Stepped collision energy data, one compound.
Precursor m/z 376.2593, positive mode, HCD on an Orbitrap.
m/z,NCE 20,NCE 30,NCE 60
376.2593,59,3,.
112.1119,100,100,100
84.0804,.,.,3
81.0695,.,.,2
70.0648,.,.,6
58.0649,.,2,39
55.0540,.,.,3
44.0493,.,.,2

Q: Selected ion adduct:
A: [M+H]+
Q: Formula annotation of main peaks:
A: 112.1119 C7H14N+; 58.0649 C3H8N+
Q: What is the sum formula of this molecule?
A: C21H33N3O3
Q: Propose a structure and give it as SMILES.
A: COc1ccc(OC)c(CC(=O)N2CCN(CC3CCCCN3C)CC2)c1
